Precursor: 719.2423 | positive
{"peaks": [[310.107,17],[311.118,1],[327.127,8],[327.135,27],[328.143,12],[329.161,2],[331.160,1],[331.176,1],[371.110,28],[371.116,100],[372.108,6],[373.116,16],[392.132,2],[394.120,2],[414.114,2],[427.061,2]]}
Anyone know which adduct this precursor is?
[2M+Na]+
Exact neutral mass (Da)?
348.1256
Which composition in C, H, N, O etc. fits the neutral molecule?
C16H20N4O3S
What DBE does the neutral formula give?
9
Which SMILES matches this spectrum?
CC(C)S(=O)(=O)CC(=O)N1CC(n2cc(-c3ccccc3)nn2)C1
Instrument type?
Bruker timsTOF Pro 2
Collision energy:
20 eV
Collision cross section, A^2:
254.1
